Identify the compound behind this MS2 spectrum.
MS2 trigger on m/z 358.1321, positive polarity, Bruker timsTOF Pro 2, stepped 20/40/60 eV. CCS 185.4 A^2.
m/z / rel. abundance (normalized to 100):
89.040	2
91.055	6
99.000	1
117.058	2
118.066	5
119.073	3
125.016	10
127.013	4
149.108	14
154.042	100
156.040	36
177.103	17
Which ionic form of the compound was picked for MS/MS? [M+H]+
What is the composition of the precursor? C19H21ClN3O2+
Ion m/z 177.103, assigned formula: C10H13N2O+
How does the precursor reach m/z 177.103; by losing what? C9H8ClNO
State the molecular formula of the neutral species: C19H20ClN3O2
Ring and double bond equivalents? 11
SMILES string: Cc1ccc(Cl)cc1NCC(=O)N1c2ccccc2NC(=O)C1(C)C
